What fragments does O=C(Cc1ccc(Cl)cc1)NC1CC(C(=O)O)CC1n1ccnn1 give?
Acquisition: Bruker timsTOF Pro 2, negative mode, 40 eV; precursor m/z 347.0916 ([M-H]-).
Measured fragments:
(68.025 17)(C2H2N3-) (123.093 7) (125.016 4)(C7H6Cl-) (126.056 24)(C6H8NO2-) (150.996 4)(C8H4ClO-) (167.083 3) (177.078 2)(C8H9N4O-) (195.088 100)(C8H11N4O2-)
CCS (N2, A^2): 178.2
